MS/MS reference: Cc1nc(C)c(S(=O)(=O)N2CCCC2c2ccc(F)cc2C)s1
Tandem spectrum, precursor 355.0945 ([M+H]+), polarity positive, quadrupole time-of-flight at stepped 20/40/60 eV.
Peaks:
355.096: 100 "C16H20FN2O2S2+"
193.010: 20
175.984: 9 "C5H6NO2S2+"
163.092: 16 "C11H12F+"
148.069: 8 "C10H9F+"
123.061: 16 "C8H8F+"
113.030: 13 "C5H7NS+"
